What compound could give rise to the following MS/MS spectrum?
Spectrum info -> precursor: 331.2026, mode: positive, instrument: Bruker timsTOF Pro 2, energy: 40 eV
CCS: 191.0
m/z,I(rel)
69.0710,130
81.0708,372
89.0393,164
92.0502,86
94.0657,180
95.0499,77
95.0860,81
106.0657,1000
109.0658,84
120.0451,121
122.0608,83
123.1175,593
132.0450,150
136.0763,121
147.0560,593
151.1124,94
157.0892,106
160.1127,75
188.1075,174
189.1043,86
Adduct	[M+H]+
Formula	C19H26N2O3
Smiles	COC(=O)NCc1ccc(NC(=O)C2C(C=C(C)C)C2(C)C)cc1
